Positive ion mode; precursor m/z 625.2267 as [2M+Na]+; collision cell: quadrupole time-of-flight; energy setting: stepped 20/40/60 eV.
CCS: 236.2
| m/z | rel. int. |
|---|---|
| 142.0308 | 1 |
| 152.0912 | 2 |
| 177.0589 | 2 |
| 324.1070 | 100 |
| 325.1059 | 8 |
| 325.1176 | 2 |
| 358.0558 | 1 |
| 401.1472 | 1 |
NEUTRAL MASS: 301.1175
FRAGMENTS: 324.1070 C14H15N5NaO3+
FORMULA: C14H15N5O3
RDBE: 10
SMILES: CCCC1NC(=O)N(Cc2nc(-c3ccccn3)no2)C1=O
